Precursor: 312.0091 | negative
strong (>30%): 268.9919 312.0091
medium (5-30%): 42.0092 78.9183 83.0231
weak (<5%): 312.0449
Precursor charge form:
[M-H]-
Mass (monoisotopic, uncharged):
313.0174
Provide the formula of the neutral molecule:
C10H12BrN5O2
Substructure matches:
methoxy, benzene ring, aryl bromide
Please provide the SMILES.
COc1cc(CNc2nn[nH]n2)cc(Br)c1OC
Instrument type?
Orbitrap ID-X
Collision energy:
NCE 20%
